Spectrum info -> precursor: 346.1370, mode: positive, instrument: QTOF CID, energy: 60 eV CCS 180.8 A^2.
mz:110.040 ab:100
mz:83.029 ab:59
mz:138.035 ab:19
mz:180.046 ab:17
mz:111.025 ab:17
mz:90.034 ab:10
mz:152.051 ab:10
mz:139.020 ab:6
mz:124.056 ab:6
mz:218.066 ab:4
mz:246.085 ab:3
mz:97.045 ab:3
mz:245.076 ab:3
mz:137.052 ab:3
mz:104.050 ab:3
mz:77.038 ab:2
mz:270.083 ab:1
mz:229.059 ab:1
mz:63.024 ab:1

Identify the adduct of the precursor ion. [M+H]+. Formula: C18H17F2N3O2. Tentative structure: CC(=O)Nc1ccc(F)c(C(=O)Nc2ccc(F)cc2NC2CC2)c1.
